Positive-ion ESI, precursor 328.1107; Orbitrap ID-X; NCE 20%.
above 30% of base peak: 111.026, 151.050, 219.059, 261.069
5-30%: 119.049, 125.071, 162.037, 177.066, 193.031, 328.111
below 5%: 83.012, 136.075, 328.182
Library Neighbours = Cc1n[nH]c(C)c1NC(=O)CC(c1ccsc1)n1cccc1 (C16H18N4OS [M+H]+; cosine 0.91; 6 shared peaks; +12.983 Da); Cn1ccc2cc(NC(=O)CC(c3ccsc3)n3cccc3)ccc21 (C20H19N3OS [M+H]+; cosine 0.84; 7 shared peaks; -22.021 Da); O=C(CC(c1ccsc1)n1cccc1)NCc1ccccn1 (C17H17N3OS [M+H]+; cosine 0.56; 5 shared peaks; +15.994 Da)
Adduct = [M+H]+
Candidate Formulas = C14H15F2N3O4 (+1.1 ppm), C17H17N3O2S (-2.2 ppm), C11H19ClF5NO2 (+3.0 ppm); 29 CHNOPSFCl formulas within 5 ppm
Formula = C17H17N3O2S
Precursor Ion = C17H18N3O2S+
Fragments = 261.069 C13H13N2O2S+, 219.059 C11H11N2OS+, 111.026 C6H7S+
Smiles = N(C(=O)CC(c1ccsc1)n1cccc1)c1ccc(OC)nc1
